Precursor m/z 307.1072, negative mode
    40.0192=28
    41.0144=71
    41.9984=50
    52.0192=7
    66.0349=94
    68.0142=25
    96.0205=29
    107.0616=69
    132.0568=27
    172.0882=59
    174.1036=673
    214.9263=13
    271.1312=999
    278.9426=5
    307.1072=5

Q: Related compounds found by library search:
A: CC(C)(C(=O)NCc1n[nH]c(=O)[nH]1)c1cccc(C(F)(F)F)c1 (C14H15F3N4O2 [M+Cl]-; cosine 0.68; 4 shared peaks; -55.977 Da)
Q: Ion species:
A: [M+Cl]-
Q: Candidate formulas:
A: C18H18F2 (+0.5 ppm), C12H20N2O5 (+2.1 ppm), C13H16N6O (-2.8 ppm), C10H22F2N2O2S (+2.9 ppm), C15H19F3O (-3.7 ppm); 9 CHNOPSFCl formulas within 5 ppm
Q: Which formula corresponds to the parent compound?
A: C13H16N6O
Q: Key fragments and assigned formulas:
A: 271.1312 C13H15N6O-; 174.1036 C10H12N3-; 172.0882 C10H10N3-
Q: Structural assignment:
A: O=c1[nH]nc(CNc2nc(C3CC3)nc3c2CCC3)[nH]1
Q: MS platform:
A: Orbitrap ID-X, MSn scans merged into one pseudo-MS2
Q: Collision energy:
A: NCE 15/20/40/60 merged
